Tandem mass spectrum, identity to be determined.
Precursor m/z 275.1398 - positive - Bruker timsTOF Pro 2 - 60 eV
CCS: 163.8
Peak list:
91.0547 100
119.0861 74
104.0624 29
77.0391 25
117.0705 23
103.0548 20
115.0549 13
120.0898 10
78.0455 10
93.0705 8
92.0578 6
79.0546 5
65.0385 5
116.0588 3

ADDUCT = [M+H]+
NEUTRAL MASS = 274.1317
PRECURSOR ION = C15H19N2O3+
FRAGMENTS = 119.0861 C9H11+; 117.0705 C9H9+; 104.0624 C8H8+; 91.0547 C7H7+; 77.0391 C6H5+
DIAGNOSTIC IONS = 91.0547 = benzyl/tropylium, 77.0391 = phenyl
FORMULA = C15H18N2O3
RDBE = 8
GROUPS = carboxylic acid; tertiary amine; benzene ring
SMILES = Cc1ccc(C)c(CN(C)Cc2nc(C(=O)O)co2)c1
NAME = 2-({[(2,5-dimethylphenyl)methyl](methyl)amino}methyl)-1,3-oxazole-4-carboxylic acid
